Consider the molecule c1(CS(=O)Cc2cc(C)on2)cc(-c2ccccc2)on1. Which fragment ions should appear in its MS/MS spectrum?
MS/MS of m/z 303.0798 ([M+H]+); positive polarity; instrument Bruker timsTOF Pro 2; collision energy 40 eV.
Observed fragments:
strong (>30%): 131.0500 159.0688 105.0342 130.0661 97.0529
medium (5-30%): 158.0608 77.0388 103.0546 82.0292 115.0550 104.0622 91.0549 118.0657 102.0469 96.0449 117.0573 104.0500 144.0117 162.0379
weak (<5%): 135.0269
